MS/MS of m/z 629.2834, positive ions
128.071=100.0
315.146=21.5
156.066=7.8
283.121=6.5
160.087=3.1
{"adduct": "[2M+H]+", "formula": "C16H18N4O3", "fragments": "315.146 C16H19N4O3+, 283.121 C15H15N4O2+, 160.087 C9H10N3+, 156.066 C7H10NO3+, 128.071 C6H10NO2+", "smiles": "COC(=O)N1CCCC1C(=O)Nc1ccc(-c2cc[nH]n2)cc1", "instrument": "Bruker timsTOF Pro 2", "collision_energy": "40 eV", "ccs": "248.0"}
